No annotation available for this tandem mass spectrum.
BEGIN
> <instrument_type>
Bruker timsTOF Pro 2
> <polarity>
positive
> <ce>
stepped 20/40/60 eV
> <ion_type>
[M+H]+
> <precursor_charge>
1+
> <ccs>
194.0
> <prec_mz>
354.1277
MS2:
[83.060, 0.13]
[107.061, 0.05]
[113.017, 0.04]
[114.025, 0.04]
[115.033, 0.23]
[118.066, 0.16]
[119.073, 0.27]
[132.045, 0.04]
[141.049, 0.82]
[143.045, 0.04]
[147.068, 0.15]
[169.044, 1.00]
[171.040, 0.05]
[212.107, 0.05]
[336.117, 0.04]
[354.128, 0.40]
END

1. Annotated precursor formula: C19H20N3O2S+
2. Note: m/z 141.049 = C6H9N2S+
3. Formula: C19H19N3O2S
4. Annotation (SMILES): CC(Sc1nccn1C)C(=O)Nc1ccc(Oc2ccccc2)cc1
